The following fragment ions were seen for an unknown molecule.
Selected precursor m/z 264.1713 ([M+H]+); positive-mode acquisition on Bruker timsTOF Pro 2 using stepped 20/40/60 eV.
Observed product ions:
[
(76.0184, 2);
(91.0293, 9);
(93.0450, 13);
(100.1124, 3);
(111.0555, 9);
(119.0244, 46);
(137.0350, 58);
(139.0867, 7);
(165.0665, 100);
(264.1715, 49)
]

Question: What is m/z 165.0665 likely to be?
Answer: C8H9N2O2+
Question: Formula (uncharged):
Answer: C14H21N3O2
Question: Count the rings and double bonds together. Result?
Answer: 6
Question: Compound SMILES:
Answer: CCn1cc(NC(=O)NC2CCCCC2)ccc1=O
